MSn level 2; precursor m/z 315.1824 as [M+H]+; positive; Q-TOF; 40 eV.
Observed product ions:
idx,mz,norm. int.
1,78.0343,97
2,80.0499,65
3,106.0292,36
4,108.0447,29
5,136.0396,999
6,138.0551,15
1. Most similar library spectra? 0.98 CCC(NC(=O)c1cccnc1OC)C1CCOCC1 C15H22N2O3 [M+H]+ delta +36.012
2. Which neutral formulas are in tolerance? C11H28Cl2N6 (-0.4 ppm), C8H24FN8O2P (+2.3 ppm), C15H27N2O3P (-2.6 ppm), C17H22N4O2 (+2.7 ppm), C9H26N6O4S (+4.8 ppm); 27 CHNOPSFCl formulas within 10 ppm
3. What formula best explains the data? C17H22N4O2
4. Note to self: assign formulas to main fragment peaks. 136.0396 C7H6NO2+, 106.0292 C6H4NO+, 80.0499 C5H6N+, 78.0343 C5H4N+
5. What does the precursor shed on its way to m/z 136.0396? C10H17N3
6. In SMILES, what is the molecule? CCn1cc(C2CCN(C(=O)c3cccnc3OC)CC2)cn1
